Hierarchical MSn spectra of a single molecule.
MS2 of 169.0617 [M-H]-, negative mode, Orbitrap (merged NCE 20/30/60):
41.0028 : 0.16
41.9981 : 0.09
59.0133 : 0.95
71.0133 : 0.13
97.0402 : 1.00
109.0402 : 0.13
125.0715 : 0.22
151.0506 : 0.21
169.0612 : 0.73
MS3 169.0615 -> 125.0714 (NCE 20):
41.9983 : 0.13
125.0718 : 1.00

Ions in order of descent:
C7H9N2O3- -(CO2)-> C6H9N2O-
Formula	C7H10N2O3
Smiles	CC1=NNC(=O)C1CCC(=O)O
